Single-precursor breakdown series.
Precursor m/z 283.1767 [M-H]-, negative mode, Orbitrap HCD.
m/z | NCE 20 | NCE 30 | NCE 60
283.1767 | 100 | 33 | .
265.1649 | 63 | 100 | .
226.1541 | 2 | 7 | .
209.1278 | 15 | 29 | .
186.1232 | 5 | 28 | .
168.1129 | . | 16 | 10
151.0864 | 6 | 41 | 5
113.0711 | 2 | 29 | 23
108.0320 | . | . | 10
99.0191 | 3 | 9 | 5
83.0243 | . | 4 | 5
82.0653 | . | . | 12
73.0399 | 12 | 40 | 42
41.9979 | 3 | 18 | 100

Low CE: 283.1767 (C13H23N4O3-) most intense. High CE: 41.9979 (CNO-) most intense.
Question: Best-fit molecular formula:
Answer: C13H24N4O3
Question: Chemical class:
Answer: Amino acids, peptides, and analogues
Question: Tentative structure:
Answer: CC(C)CC(NC(=O)C1CCCN1)C(=O)NCC(N)=O
Question: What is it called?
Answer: Melanostatin
Question: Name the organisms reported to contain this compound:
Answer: Streptomyces clavifer
